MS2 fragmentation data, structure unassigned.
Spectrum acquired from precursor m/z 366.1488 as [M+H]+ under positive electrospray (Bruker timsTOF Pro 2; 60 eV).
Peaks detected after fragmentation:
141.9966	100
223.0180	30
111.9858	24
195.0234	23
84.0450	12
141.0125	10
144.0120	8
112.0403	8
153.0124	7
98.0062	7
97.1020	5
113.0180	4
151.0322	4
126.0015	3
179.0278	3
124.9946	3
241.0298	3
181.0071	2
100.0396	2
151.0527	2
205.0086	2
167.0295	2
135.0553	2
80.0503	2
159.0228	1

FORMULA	C17H23N3O4S
SMILES	O=C(O)c1csc(CNC(=O)C2CC(=O)N(C3CCCCCC3)C2)n1
NAME	2-{[(1-cycloheptyl-5-oxopyrrolidin-3-yl)formamido]methyl}-1,3-thiazole-4-carboxylic acid
